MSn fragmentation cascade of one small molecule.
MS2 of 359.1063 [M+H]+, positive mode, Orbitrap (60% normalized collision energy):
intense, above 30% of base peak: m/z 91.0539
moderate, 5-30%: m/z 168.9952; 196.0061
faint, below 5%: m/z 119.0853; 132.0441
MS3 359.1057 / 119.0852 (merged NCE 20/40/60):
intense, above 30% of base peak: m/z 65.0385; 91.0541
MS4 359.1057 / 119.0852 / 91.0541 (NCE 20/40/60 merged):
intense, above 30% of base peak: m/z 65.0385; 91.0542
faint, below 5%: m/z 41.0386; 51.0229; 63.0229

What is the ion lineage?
C18H19N2O4S+, minus C9H8N2O4S gives C9H11+, minus C2H4 gives C7H7+
1. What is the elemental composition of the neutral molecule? C18H18N2O4S
2. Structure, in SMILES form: CC(Cc1ccccc1)NC(=O)CN1C(=O)c2ccccc2S1(=O)=O
